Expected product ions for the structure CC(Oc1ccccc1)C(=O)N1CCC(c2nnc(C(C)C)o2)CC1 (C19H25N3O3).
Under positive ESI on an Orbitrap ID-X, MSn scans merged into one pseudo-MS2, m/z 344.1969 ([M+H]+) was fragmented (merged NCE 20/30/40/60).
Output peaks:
51.0229;0.26|55.0178;0.22|55.0542;0.11|56.0494;0.22|77.0384;0.19|82.0650;0.18|84.0806;0.14|93.0696;0.20|95.0489;0.23|109.0759;0.18|121.0646;0.39|139.0864;0.12|196.1443;0.94|222.1601;0.38|250.1549;1.00|344.1965;0.66
